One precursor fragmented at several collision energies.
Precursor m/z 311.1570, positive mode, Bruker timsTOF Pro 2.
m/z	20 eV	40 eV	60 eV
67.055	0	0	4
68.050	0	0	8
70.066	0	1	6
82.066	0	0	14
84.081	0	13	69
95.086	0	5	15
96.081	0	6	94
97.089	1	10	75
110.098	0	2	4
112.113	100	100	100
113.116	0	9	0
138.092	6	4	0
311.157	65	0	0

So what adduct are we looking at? [M+H-H2O]+
Which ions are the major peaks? 112.113 C7H14N+; 97.089 C6H11N+; 96.081 C6H10N+; 95.086 C7H11+; 84.081 C5H10N+; 82.066 C5H8N+
Anyone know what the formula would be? C16H22F2N2O3
Predicted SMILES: CC(C)(O)C1CCCN1C(=O)NCCOc1ccc(F)cc1F
